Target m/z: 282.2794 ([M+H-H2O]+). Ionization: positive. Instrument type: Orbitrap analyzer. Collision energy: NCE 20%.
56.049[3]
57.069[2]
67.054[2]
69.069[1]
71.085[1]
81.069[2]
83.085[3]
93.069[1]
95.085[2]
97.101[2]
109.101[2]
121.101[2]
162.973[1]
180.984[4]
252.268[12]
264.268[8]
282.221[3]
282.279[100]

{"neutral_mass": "299.2824", "formula": "C18H37NO2", "fragments": "264.268 C18H34N+, 252.268 C17H34N+", "neutral_losses": "H2O (water) to 264.268, CH2O (formaldehyde) to 252.268", "diagnostic_ions": "264.268 = d18:1 sphingoid base, 57.069 = butyl cation", "class": "Organic nitrogen compounds > Organonitrogen compounds > Amines", "np_class": "Fatty acids; Sphingolipids; Sphingoid bases", "groups": "alcohol; primary amine; long alkyl chain", "name": "sphingosine", "smiles": "CCCCCCCCCCCCCC=CC(O)C(N)CO", "reported_from": "Homo sapiens"}
